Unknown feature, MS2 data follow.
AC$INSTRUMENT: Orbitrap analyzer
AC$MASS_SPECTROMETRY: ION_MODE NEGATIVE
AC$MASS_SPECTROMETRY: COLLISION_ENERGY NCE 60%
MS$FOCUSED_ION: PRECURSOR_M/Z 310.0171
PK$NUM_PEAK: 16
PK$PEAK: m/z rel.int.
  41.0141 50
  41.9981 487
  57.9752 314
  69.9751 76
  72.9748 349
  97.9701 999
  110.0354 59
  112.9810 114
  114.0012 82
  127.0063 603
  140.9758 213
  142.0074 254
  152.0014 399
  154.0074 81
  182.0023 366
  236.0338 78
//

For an [M-H]- ion, the uncharged species has mass 310.0171 + 1.0073 = 311.0244 Da.
Taking C11H10ClN5O2S from the 35 candidates at 5 ppm (0.0 ppm error, RDBE 9).
Can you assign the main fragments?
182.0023 C6H4N3O2S-, loss of C5H5ClN2
142.0074 C4H4N3OS-, loss of C7H5ClN2O
127.0063 C5H4ClN2-, loss of C6H5N3O2S
112.9810 C3HN2OS-, loss of C8H8ClN3O
72.9748 C2HOS-, loss of C9H8ClN5O
57.9752 CNS-, loss of C10H9ClN4O2
41.9981 CNO-, loss of C10H9ClN4OS; cyanate
Each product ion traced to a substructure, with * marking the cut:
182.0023 *C(=O)CSc1nc(=O)c(C)n[nH]1
142.0074 *Sc1nc(=O)c(C)n[nH]1
127.0063 *Nc1ccc(Cl)cn1
72.9748 *SCC(*)=O
ID: Cc1n[nH]c(SCC(=O)Nc2ccc(Cl)cn2)nc1=O  FORMULA: C11H10ClN5O2S
Isomers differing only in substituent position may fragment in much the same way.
